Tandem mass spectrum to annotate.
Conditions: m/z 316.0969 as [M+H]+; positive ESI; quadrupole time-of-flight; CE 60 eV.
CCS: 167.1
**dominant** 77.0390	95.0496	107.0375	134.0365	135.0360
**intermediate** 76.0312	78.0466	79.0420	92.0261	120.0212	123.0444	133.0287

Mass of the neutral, [M+H]+ basis: 316.0969 - 1.0073 = 315.0896 Da
Taking C12H17N3O5S from the 54 candidates at 10 ppm (+2.3 ppm error, RDBE 6).
Consistent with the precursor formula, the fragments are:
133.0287 C8H5O2+, loss of C4H13N3O3S
107.0375 C6H5NO+, loss of C6H13N2O4S
78.0466 C6H6+, loss of C6H12N3O5S
77.0390 C6H5+, loss of C6H13N3O5S; phenyl
76.0312 C6H4+, loss of C6H14N3O5S
Product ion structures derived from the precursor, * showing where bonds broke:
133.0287 *C(=O)c1cc(*)ccc1OC
Here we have 2-methoxy-5-{methyl[(methylcarbamoyl)methyl]sulfamoyl}benzamide, C12H17N3O5S, whose SMILES is CNC(=O)CN(C)S(=O)(=O)c1ccc(OC)c(C(N)=O)c1.
